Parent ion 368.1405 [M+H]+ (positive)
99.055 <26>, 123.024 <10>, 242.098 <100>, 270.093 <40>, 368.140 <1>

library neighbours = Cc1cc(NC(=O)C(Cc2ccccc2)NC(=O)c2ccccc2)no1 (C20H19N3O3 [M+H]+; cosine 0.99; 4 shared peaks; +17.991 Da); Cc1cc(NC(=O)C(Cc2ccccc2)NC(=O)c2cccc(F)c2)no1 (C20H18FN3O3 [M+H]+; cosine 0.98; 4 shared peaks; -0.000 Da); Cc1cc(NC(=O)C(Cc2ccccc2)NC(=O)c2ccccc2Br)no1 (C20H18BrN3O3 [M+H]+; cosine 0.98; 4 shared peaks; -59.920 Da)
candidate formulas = C20H18FN3O3 (0.0 ppm), C12H19F6N3O3 (+0.4 ppm), C12H22FN5O5S (+1.8 ppm), C15H19ClFN7O (+2.3 ppm), C10H24F3N5O2S2 (+2.4 ppm); 46 CHNOPSFCl formulas within 5 ppm
formula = C20H18FN3O3
rdbe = 13
smiles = Cc1cc(NC(=O)C(Cc2ccccc2)NC(=O)c2ccc(F)cc2)no1
instrument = Orbitrap ID-X
collision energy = NCE 15
